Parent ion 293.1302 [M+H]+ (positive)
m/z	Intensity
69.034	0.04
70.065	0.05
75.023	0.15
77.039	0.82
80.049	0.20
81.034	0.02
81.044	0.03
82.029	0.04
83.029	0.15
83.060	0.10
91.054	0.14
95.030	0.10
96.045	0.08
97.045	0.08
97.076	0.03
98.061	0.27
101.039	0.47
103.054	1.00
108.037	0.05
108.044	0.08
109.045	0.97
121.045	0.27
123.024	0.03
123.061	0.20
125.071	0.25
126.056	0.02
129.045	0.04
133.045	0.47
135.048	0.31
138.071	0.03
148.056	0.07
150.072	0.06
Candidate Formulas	C15H17FN2O3 (+2.1 ppm), C11H16N8S (+3.6 ppm), C14H22ClFO3 (-4.2 ppm), C8H20N8S2 (-7.9 ppm); 30 CHNOPSFCl formulas within 10 ppm
Formula	C15H17FN2O3
Fragments	133.045 C9H6F+; 109.045 C7H6F+; 103.054 C8H7+; 101.039 C8H5+; 77.039 C6H5+
Rdbe	8
Groups	amide; lactam; benzene ring; aryl fluoride
Smiles	O=C1CC(C(=O)NC2(c3ccccc3F)COC2)CCN1
Instrument	Bruker timsTOF Pro 2
Collision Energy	60 eV
Ccs	160.9
